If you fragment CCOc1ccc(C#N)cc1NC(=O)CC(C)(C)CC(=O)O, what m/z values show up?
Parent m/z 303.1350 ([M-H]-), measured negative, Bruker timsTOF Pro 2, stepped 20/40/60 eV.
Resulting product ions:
97.065 8 C6H9O-
132.033 84 C7H4N2O-
133.041 100 C7H5N2O-
141.056 9 C7H9O3-
157.041 4 C9H5N2O-
159.020 12 C8H3N2O2-
161.072 31 C9H9N2O-
213.103 20 C13H13N2O-
231.114 8 C13H15N2O2-
257.093 17 C14H13N2O3-
259.145 5 C15H19N2O2-
303.136 58 C16H19N2O4-
Collision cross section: 172.3
